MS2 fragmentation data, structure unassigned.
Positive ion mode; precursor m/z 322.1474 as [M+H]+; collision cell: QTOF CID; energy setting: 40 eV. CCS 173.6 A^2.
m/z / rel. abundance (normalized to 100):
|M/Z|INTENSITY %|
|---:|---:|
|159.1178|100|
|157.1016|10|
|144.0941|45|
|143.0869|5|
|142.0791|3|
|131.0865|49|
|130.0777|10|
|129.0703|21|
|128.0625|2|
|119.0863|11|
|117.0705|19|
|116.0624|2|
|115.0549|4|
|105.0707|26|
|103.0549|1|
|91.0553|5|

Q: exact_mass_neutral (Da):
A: 321.1399
Q: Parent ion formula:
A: C17H24NO3S+
Q: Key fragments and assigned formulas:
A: 159.1178 C12H15+, 144.0941 C11H12+, 131.0865 C10H11+, 129.0703 C10H9+, 105.0707 C8H9+
Q: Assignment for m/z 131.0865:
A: C10H11+
Q: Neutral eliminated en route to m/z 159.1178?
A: C5H9NO3S
Q: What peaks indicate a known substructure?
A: 91.0553 = benzyl/tropylium
Q: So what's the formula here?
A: C17H23NO3S
Q: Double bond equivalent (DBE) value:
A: 7
Q: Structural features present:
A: amide, benzene ring
Q: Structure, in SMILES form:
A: Cc1cccc2c1CC(C)(C)N(C(=O)CS(=O)(=O)C1CC1)C2
Q: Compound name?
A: 2-(cyclopropanesulfonyl)-1-(3,3,5-trimethyl-1,2,3,4-tetrahydroisoquinolin-2-yl)ethan-1-one
